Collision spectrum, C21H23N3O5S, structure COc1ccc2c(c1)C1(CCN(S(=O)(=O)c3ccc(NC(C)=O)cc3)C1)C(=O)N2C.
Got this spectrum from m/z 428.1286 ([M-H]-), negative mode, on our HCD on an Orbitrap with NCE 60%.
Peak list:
|m/z|relative abundance [%]|label|
|:-:|:-:|:-:|
|92.050|6|C6H6N-|
|94.029|10|C5H4NO-|
|121.053|13|C7H7NO-|
|122.024|22||
|133.053|100|C8H7NO-|
|134.024|14||
|136.040|5||
|149.047|67|C8H7NO2-|
|169.020|12|C7H7NO2S-|
|170.027|5|C7H8NO2S-|
|174.055|6||
